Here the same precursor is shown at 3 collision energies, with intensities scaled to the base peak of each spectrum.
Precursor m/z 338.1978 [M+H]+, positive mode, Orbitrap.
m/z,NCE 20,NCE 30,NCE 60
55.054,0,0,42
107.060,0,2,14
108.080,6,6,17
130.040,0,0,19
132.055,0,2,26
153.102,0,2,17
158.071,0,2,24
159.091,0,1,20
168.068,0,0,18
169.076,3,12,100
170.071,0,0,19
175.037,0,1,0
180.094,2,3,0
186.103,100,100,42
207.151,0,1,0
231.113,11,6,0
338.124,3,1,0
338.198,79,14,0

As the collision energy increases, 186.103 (C11H12N3+) gives way to 169.076 (C11H9N2+) as the dominant ion.
FRAGMENTS	186.103 C11H12N3+; 170.071 C10H8N3+; 169.076 C11H9N2+; 168.068 C11H8N2+; 159.091 C10H11N2+; 158.071 C9H8N3+; 153.102 C8H13N2O+; 132.055 C7H6N3+
FORMULA	C19H23N5O
SMILES	CC(C)(C)c1ccc(OCC2CCN(c3cccnc3C#N)C2)nn1
